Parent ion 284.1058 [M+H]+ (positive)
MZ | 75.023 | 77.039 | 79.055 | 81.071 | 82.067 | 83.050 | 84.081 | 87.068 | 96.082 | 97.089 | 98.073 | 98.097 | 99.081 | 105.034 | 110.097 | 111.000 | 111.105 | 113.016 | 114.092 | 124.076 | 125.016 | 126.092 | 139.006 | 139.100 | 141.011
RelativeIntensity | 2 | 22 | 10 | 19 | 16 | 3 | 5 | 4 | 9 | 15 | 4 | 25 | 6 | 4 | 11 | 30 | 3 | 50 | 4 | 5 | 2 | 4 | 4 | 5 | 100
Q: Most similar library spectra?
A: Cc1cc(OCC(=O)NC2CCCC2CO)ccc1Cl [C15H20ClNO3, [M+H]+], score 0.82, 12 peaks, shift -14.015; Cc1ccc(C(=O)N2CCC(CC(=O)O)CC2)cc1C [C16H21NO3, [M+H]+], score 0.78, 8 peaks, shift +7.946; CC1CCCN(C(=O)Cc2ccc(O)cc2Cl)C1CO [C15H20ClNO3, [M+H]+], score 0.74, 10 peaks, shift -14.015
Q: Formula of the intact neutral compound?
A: C14H18ClNO3
Q: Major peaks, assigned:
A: 141.011 C7H6ClO+; 113.016 C6H6Cl+; 111.000 C6H4Cl+
Q: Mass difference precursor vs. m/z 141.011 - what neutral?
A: C7H13NO2
Q: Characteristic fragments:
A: 77.039 = phenyl
Q: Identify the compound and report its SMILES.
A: CC1(CO)CCCN1C(=O)COc1ccccc1Cl
Q: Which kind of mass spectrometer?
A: Bruker timsTOF Pro 2
Q: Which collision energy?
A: 40 eV
